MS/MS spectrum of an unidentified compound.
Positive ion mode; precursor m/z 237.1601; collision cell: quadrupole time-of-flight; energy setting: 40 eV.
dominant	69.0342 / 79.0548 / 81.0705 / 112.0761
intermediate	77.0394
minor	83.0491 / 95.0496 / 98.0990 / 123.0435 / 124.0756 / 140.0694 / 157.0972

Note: [M+H-CH3OH]+ assumed; M = 237.1601 + 31.0189 = 268.1790 Da.
Formula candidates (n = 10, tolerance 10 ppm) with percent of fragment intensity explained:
C7H24N8OS -1.3 ppm, 60%
C14H24N2O3 +1.3 ppm, 99%
C11H25FN2O4 -3.0 ppm, 4%
C8H25N6O2P +5.1 ppm, 77%
C7H21FN8O2 +7.0 ppm, 83%
Given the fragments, C14H24N2O3 is the most plausible formula (+1.3 ppm; RDBE 4).
Fragment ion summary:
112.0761 C6H10NO+, loss of C7H11NO
81.0705 C6H9+, loss of C7H12N2O2
79.0548 C6H7+, loss of C7H14N2O2
77.0394 C6H5+, loss of C7H16N2O2
69.0342 C4H5O+, loss of C9H16N2O
All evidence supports C14H24N2O3 with the connectivity O(C)C1(CCNC(=O)C2CC(C)CC(=O)N2)CCC1.
